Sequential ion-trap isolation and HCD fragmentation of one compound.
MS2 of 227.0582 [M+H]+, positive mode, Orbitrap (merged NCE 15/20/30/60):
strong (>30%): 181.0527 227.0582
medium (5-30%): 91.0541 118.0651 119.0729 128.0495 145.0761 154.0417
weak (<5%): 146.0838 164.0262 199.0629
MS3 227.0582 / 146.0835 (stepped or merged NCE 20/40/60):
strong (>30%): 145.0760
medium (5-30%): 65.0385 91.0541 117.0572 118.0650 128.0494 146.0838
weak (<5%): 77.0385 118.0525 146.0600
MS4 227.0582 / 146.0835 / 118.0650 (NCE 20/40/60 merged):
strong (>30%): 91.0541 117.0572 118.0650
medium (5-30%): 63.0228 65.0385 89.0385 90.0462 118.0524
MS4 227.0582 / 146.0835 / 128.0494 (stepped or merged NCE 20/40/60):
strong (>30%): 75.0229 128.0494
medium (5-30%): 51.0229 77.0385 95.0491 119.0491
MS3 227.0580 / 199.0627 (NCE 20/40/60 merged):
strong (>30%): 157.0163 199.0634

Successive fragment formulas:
C10H12ClN2O2+, minus CH2ClO2 gives C9H10N2+, minus CH2N gives C8H8N+
C10H12ClN2O2+, minus CH2ClO2 gives C9H10N2+, minus H4N gives C9H6N+
C10H12ClN2O2+, minus CO gives C9H12ClN2O+
Which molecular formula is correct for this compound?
C10H11ClN2O2
Give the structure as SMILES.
O=C(O)c1ccc(Cl)c(N2CCCC2)n1
Substance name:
5-Chloro-6-pyrrolidin-1-ylpyridine-2-carboxylic acid
